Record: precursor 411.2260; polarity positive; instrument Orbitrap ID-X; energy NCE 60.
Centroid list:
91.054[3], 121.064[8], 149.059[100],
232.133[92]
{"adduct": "[M+H]+", "formula": "C24H30N2O4", "name": "4-{[1-(4-METHOXY-2-METHYLBENZOYL)PYRROLIDIN-2-YL]METHOXY}-N-(PROPAN-2-YL)BENZAMIDE", "smiles": "COc1ccc(C(=O)N2CCCC2COc2ccc(C(=O)NC(C)C)cc2)c(C)c1"}
